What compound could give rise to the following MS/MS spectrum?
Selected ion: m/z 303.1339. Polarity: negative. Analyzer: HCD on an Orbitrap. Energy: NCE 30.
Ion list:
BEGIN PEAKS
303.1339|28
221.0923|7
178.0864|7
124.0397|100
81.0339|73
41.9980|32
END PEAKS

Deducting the [M-H]- adduct from the precursor gives 303.1339 + 1.0073 = 304.1412 Da.
Q: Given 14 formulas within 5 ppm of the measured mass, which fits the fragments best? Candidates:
C10H21N6O3P -0.3 ppm, 100%
C11H21ClN6O2 -0.9 ppm, 100%
C16H20N2O4 -3.7 ppm, 100%
Rather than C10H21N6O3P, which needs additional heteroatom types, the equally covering C16H20N2O4 is selected (-3.7 ppm, RDBE 8).
Working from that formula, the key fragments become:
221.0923 C11H13N2O3-, loss of C5H6O
178.0864 C10H12NO2-, loss of C6H7NO2
124.0397 C6H6NO2-, loss of C10H13NO2
81.0339 C5H5O-, loss of C11H14N2O3
41.9980 CNO-, loss of C15H19NO3; cyanate
Answer: C16H20N2O4, Cc1occc1C(=O)NCCCCNC(=O)c1ccoc1C
